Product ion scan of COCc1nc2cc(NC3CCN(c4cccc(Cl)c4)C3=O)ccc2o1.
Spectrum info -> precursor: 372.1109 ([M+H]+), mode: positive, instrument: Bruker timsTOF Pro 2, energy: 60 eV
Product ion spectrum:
STRONG (30-100%):
104.0502 [C7H6N+],132.0452 [C8H6NO+],140.0271 [C7H7ClN+],185.0720
MEDIUM (5-30%):
105.0575 [C7H7N+],111.0004 [C6H4Cl+],117.0583 [C8H7N+],118.0660 [C8H8N+],130.0661 [C9H8N+],131.0731 [C9H9N+],138.0114 [C7H5ClN+],146.0609 [C9H8NO+],152.0270 [C8H7ClN+],157.0768 [C10H9N2+],159.0564,160.0641,166.0425 [C9H9ClN+],172.0646,173.0714 [C10H9N2O+],184.0636
